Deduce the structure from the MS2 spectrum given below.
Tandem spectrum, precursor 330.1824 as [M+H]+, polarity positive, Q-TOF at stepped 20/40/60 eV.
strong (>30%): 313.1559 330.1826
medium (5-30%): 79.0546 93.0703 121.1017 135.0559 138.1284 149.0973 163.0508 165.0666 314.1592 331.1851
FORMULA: C18H23N3O3
SMILES: N1C(=O)COc2cc(NC(=O)C3CC4CCCC(C3)C4N)ccc21
